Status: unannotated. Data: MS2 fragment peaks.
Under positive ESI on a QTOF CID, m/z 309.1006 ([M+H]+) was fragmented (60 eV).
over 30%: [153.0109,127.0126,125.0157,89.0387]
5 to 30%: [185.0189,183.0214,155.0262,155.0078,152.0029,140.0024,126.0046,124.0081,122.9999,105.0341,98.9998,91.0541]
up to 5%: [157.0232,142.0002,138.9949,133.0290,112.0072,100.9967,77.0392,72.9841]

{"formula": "C15H17ClN2O3", "smiles": "COC(=O)c1ccc(Cl)c(CN(C)Cc2cc(C)on2)c1"}
